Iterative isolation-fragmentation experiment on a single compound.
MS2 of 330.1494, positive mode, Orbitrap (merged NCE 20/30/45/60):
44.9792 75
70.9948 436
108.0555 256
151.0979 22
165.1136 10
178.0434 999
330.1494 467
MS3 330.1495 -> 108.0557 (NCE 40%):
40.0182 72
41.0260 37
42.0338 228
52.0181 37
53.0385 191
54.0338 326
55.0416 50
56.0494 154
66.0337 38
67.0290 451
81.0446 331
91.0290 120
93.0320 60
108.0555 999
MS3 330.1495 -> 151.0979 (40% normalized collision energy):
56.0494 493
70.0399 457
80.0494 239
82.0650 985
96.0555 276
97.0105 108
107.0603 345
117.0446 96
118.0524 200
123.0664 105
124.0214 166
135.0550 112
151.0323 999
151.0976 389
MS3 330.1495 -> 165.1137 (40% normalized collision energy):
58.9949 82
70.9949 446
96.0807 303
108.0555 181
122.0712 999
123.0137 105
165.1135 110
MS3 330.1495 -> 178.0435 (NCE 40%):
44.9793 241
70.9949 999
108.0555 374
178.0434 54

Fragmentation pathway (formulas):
C15H20N7S+ -(C10H14N4S)-> C5H6N3+
C15H20N7S+ -(C8H9N3S)-> C7H11N4+
C15H20N7S+ -(C7H7N3S)-> C8H13N4+
C15H20N7S+ -(C7H12N4)-> C8H8N3S+
- Which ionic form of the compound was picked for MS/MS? [M+H]+
- Neutral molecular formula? C15H19N7S
- SMILES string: Cn1ccc(-c2nc(CN3CCC(c4ncn[nH]4)CC3)cs2)n1
